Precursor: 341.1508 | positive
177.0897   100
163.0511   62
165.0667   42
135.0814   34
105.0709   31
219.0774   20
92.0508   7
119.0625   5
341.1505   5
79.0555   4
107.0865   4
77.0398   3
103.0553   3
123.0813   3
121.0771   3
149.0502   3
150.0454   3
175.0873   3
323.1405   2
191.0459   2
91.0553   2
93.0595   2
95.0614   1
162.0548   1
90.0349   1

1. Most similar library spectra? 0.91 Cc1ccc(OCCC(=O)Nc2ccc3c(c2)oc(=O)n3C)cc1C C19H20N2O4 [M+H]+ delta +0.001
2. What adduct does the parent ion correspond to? [M+H]+
3. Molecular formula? C19H20N2O4
4. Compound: 3-(2,3-dimethylphenoxy)-N-(3-methyl-2-oxo-2,3-dihydro-1,3-benzoxazol-6-yl)propanamide
5. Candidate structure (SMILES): c1ccc(OCCC(=O)Nc2ccc3c(c2)oc(=O)n3C)c(C)c1C
6. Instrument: Bruker timsTOF Pro 2
7. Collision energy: 20/40/60 eV combined
8. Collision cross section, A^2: 191.3
